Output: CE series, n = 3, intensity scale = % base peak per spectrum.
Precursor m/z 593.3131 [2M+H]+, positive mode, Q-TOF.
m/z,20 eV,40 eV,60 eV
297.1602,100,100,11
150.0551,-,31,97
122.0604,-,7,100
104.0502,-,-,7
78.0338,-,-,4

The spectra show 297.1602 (C18H21N2O2+) as the strongest signal at low energy, with 122.0604 (C7H8NO+) taking its place at high energy.
{"fragments": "297.1602 C18H21N2O2+; 150.0551 C8H8NO2+; 122.0604 C7H8NO+", "formula": "C18H20N2O2", "smiles": "CCOc1cccnc1C(=O)N1CCc2cc(C)c(C)cc21"}
